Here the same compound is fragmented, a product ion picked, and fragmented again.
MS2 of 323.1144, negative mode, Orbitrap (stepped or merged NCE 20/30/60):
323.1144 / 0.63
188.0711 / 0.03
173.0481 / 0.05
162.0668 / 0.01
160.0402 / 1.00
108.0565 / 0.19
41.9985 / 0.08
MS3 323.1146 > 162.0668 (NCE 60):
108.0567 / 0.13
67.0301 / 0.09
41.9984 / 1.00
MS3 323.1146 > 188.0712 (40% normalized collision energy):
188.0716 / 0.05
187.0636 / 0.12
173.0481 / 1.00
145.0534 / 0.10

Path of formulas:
C17H15N4O3- -(C9H7NO2)-> C8H8N3O-
C17H15N4O3- -(C6H5N3O)-> C11H10NO2-
Adduct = [M-H]-
Formula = C17H16N4O3
Smiles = Cc1ccc2c(c1)C(=O)N(C(C)C(=O)Nc1ccnc(C)n1)C2=O
